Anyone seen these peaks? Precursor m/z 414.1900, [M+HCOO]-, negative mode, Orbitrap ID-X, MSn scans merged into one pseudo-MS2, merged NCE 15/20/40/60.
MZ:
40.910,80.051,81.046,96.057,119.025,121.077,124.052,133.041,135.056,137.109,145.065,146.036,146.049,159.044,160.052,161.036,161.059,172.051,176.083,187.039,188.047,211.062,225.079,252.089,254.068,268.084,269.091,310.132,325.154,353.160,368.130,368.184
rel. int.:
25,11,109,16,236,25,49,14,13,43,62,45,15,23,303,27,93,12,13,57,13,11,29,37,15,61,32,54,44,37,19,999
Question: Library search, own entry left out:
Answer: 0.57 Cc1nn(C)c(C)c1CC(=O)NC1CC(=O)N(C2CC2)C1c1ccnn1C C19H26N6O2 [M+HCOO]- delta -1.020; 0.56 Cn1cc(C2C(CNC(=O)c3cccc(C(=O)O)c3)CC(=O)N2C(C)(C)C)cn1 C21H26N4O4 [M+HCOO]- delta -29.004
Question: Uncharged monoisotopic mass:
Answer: 369.1913
Question: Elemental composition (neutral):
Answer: C18H23N7O2
Question: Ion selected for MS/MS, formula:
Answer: C19H24N7O4-
Question: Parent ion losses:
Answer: CH2O2 (formic acid from the adduct) to 368.184
Question: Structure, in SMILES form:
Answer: COc1ccc(NC(=O)c2cnn(C(C)(C)C)c2C)cc1-n1nnnc1C
